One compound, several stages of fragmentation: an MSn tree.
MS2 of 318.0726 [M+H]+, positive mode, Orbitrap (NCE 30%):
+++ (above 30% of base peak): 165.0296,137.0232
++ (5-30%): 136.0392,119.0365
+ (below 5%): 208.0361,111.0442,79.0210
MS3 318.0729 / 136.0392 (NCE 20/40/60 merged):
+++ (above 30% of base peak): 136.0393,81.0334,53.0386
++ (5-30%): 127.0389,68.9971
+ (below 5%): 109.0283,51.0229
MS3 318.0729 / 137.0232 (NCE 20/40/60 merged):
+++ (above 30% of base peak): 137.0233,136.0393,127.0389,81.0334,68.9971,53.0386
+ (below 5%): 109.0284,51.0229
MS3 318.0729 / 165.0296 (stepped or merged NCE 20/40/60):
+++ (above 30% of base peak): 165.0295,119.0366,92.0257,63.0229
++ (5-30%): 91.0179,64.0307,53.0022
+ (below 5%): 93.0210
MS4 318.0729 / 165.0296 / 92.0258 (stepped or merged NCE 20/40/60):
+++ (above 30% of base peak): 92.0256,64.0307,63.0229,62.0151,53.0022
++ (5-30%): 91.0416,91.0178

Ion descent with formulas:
C14H12N3O6+, minus C7H6N2O4 gives C7H6NO2+
C14H12N3O6+, minus C7H7N3O3 gives C7H5O3+
C14H12N3O6+, minus C7H7NO3 gives C7H5N2O3+, minus CHN2O2 gives C6H4O+
{"formula": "C14H11N3O6", "smiles": "c1c(C=NNC(=O)c2cc(O)cc(O)c2)ccc(O)c1[N+](=O)[O-]", "name": "Neuraminidase-IN-1"}
